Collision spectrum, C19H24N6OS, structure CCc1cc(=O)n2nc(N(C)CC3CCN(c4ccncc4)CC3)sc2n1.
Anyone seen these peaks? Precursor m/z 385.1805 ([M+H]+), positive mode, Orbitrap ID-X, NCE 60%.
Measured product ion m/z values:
69.0696 | 7 C5H9+
79.0413 | 10 C5H5N+
107.0601 | 38 C6H7N2+
108.0679 | 20 C6H8N2+
120.0679 | 11 C7H8N2+
121.0758 | 19 C7H9N2+
133.0758 | 11 C8H9N2+
146.0836 | 6 C9H10N2+
147.0915 | 20 C9H11N2+
161.1072 | 9 C10H13N2+
175.1230 | 100 C11H15N2+
231.1608 | 10
